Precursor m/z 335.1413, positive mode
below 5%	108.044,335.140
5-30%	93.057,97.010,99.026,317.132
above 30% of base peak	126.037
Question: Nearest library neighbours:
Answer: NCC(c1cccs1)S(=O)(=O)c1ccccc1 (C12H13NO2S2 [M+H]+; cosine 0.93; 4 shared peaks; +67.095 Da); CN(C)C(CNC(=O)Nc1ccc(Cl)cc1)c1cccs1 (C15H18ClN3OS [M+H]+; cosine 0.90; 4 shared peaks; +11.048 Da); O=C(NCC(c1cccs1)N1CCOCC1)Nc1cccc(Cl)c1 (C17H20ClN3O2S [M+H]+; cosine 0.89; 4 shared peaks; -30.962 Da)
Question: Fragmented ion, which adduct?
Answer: [M+H]+
Question: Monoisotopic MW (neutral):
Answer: 334.1351
Question: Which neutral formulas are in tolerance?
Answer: C12H22F4N2O2S (+0.6 ppm), C17H25ClF2S (+2.0 ppm), C17H22N2O3S (-3.3 ppm); 33 CHNOPSFCl formulas within 5 ppm
Question: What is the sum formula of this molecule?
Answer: C17H22N2O3S
Question: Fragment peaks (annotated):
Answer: 317.132 C17H21N2O2S+; 126.037 C6H8NS+; 99.026 C5H7S+
Question: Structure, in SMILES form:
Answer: CCCCOc1ccc(NC(=O)NCC(O)c2cccs2)cc1
Question: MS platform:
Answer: Orbitrap ID-X
Question: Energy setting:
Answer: merged NCE 20/45/60
